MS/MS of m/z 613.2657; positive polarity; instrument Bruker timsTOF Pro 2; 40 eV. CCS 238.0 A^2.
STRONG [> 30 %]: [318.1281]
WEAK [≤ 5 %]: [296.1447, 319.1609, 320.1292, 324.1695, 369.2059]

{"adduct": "[2M+Na]+", "neutral_mass": "295.1384", "formula": "C16H19F2NO2"}
